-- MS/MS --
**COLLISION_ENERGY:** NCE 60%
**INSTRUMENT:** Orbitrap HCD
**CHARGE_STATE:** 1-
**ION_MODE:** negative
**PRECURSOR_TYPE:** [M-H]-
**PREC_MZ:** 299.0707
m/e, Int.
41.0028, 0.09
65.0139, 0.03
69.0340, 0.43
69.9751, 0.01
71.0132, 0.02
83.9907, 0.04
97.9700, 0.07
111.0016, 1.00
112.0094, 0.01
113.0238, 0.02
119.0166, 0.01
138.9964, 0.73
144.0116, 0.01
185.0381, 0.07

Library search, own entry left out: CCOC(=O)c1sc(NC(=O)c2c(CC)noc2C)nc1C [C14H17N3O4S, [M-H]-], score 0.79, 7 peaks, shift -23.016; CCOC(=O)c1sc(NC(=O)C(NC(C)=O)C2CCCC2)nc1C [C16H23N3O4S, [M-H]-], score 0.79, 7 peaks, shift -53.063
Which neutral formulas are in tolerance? C12H16N2O5S (-0.1 ppm), C18H14F2S (-1.5 ppm), C7H17ClN6O3S (+2.8 ppm); 27 CHNOPSFCl formulas within 5 ppm
What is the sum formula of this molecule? C12H16N2O5S
Identify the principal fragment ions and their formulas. 111.0016 C4H3N2S-; 69.0340 C4H5O-; 41.0028 C2HO-
Predicted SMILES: CCOC(=O)c1sc(NC(=O)CCCC(=O)O)nc1C
